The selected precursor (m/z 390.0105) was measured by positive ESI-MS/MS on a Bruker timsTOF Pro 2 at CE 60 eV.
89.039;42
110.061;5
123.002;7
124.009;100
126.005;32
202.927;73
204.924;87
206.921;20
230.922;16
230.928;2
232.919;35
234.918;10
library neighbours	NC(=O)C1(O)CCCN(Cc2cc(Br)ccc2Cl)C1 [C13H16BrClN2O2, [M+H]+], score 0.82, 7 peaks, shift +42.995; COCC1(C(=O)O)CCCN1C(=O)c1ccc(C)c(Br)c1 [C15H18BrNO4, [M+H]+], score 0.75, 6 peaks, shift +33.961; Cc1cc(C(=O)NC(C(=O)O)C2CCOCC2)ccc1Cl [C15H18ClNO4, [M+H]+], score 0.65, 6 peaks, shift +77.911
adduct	[M+H]+
formula	C15H17BrClNO4
rdbe	7
smiles	COCC1(C(=O)O)CCN(C(=O)c2cc(C)c(Br)c(Cl)c2)C1
